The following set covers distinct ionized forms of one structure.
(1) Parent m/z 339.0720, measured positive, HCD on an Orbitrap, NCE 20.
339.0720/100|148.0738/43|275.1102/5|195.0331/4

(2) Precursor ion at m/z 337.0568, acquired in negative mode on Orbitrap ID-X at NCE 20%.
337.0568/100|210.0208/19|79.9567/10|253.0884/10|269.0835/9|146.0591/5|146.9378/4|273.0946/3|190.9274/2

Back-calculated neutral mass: 338.0647 from 339.0720 as [M+H]+; 338.0641 from 337.0568 as [M-H]-.
{"formula": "C14H12F2N4O2S", "fragments": "from the [M-H]- precursor, 146.0591 C7H6N4-", "smiles": "Cc1cc2ncc(NS(=O)(=O)Cc3cc(F)ccc3F)cn2n1"}
